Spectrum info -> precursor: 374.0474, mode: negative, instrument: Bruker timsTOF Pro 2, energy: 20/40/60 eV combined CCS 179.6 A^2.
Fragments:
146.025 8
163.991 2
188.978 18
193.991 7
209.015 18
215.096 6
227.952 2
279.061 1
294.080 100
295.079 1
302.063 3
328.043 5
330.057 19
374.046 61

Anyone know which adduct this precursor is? [M-H]-. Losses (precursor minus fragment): CO2 (carbon dioxide) to 330.057. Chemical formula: C15H18ClNO6S. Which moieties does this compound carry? carboxylic acid, amide, benzene ring, aryl chloride. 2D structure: CS(=O)(=O)c1ccc(Cl)c(C(=O)N(CC(=O)O)C2CCOCC2)c1.
